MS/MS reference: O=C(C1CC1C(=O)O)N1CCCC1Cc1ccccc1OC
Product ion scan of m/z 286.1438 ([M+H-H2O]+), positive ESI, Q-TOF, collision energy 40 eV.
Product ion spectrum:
major [above 30% of base peak] | 91.055 [C7H7+] 121.066 [C8H9O+]
moderate [5-30%] | 65.038 [C5H5+] 93.071 [C7H9+] 124.040 [C6H6NO2+]
minor [below 5%] | 105.068 [C8H9+] 145.063 [C10H9O+] 147.081 [C10H11O+] 152.071 [C8H10NO2+] 173.096 [C12H13O+]
